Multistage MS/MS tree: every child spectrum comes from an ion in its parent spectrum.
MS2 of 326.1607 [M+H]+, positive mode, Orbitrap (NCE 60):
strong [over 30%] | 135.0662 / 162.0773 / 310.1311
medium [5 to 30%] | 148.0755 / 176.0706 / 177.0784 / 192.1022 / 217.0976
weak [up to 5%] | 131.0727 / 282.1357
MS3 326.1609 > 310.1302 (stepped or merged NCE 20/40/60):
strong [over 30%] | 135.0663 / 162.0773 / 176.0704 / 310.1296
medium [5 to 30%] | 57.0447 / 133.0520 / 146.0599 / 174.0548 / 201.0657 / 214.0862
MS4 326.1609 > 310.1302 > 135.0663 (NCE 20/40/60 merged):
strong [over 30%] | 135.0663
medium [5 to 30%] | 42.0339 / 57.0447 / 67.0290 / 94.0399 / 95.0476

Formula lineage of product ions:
C17H20N5O2+ -(CH4)-> C16H16N5O2+ -(C10H9NO2)-> C6H7N4+
1. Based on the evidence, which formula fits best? C17H19N5O2
2. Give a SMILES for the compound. COc1cc2c(cc1OC)CN(c1ccc3nnc(C)n3n1)CC2
